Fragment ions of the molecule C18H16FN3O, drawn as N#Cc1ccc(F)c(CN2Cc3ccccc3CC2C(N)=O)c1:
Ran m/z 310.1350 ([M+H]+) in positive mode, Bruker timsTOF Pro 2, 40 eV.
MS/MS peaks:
Dominant (>30%): 134.0407 | Intermediate (5-30%): 130.0655, 263.0984, 265.1142 | Minor (<5%): 107.0298
Ion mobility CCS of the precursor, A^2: 172.8
